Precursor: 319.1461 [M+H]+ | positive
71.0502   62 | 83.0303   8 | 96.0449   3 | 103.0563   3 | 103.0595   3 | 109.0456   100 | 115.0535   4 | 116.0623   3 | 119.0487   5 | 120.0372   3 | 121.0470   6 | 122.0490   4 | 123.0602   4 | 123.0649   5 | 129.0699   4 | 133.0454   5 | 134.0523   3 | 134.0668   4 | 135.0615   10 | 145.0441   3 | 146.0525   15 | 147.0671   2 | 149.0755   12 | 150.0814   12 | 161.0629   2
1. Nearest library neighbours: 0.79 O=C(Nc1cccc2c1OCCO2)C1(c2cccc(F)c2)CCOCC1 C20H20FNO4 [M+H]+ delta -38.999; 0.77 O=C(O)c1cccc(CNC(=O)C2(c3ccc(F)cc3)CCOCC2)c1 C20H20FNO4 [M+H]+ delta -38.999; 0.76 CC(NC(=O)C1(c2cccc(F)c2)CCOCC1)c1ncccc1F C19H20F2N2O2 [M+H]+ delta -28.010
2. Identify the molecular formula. C17H19FN2O3
3. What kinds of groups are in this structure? benzene ring; aryl fluoride
4. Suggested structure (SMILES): C1(c2cccc(F)c2)(c2nc(C3CCCO3)no2)CCOCC1
5. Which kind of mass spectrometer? Bruker timsTOF Pro 2
6. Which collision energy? 60 eV
7. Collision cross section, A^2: 171.5
